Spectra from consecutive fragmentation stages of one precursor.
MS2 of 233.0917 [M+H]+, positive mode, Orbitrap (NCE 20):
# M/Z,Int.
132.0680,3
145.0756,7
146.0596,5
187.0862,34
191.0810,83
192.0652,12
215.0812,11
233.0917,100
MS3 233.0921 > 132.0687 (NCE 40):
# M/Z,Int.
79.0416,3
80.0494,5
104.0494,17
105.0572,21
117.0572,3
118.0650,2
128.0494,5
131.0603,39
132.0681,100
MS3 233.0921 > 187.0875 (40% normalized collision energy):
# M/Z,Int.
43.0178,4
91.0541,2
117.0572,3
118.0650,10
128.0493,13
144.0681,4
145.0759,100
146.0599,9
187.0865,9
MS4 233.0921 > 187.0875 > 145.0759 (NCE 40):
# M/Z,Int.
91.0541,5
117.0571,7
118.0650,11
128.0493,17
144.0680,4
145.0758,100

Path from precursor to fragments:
C12H13N2O3+ -(C4H5O3)-> C8H8N2+
C12H13N2O3+ -(CH2O2)-> C11H11N2O+ -(C2H2O)-> C9H9N2+
Candidate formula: C12H12N2O3
Structure, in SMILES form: CC(=O)Nc1cccc2c1ccn2CC(=O)O
Substance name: 2-(4-acetamido-1H-indol-1-yl)acetic acid
